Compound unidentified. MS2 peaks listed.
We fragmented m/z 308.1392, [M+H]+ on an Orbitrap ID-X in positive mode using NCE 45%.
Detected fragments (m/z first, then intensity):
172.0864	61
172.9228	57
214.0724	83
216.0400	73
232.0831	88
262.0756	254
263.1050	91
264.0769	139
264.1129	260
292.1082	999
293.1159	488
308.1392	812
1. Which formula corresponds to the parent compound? C18H17N3O2
2. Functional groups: methoxy; aniline nitrogen; benzene ring
3. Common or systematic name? 4-(3,4-dimethoxyphenyl)-1,2-dihydroimidazo[1,2-a]quinoxaline
4. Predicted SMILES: COc1ccc(C2=Nc3ccccc3N3CCN=C23)cc1OC
